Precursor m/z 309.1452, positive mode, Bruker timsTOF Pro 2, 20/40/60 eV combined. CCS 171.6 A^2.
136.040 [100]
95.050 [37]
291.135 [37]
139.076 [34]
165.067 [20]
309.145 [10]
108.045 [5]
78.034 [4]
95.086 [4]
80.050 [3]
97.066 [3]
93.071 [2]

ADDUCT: [M+H]+
CANDIDATE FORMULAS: C15H26ClFOS (+0.8 ppm), C15H20N2O5 (+2.3 ppm), C10H21ClF4N4 (-3.8 ppm), C15H23ClF2O2 (+8.0 ppm); 31 CHNOPSFCl formulas within 10 ppm
FORMULA: C15H20N2O5
NEUTRAL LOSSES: H2O (water) to 291.135
SMILES: C1COCCC1C(CNC(=O)c1cccn(C)c1=O)C(=O)O
